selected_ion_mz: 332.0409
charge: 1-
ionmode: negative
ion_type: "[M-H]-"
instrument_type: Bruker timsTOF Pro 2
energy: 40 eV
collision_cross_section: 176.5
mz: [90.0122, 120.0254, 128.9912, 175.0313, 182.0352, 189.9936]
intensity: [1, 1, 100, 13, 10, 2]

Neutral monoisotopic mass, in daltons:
333.0480
State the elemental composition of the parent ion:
C16H9ClF2N3O-
Major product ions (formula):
182.0352 C10H4N3O-, 128.9912 C6H3ClF-
m/z 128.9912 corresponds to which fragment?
C6H3ClF-
m/z 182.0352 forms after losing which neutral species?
C6H5ClF2
Which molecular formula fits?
C16H10ClF2N3O
double_bond_equivalents:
12
Which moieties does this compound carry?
amide, benzene ring, pyrazole, aryl fluoride, aryl chloride
What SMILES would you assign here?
O=C(Nc1cnn(-c2ccccc2F)c1)c1cc(Cl)ccc1F
